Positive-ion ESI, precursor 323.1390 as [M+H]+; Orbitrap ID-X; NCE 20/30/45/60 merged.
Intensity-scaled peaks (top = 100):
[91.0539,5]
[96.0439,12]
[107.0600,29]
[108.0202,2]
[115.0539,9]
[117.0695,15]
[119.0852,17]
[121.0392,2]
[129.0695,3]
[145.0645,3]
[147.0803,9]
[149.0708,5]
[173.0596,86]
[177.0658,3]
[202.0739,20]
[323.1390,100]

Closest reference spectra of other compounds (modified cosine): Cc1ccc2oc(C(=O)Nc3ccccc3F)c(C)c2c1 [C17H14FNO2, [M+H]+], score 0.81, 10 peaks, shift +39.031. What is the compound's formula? C19H18N2O3. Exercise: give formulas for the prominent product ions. 173.0596 C11H9O2+, 119.0852 C9H11+, 117.0695 C9H9+, 115.0539 C9H7+, 107.0600 C6H7N2+. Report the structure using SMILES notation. CC(=O)Nc1ccc(NC(=O)c2oc3ccc(C)cc3c2C)cc1.
